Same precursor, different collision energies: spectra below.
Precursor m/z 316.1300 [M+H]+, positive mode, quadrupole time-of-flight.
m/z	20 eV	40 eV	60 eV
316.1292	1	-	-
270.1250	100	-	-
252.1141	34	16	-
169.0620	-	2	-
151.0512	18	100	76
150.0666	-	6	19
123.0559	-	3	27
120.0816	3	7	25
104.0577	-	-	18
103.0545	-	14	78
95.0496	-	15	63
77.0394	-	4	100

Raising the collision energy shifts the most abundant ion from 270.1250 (C15H16N3O2+) to 77.0394 (C6H5+).
- Annotate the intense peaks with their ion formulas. 270.1250 C15H16N3O2+, 252.1141 C15H14N3O+, 151.0512 C7H7N2O2+, 150.0666 C7H8N3O+, 123.0559 C6H7N2O+, 120.0816 C8H10N+, 103.0545 C8H7+, 77.0394 C6H5+
- Empirical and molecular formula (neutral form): C16H17N3O4
- Structure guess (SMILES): Cc1n[nH]c(=O)c(C(=O)NC(Cc2ccccc2)C(=O)O)c1C
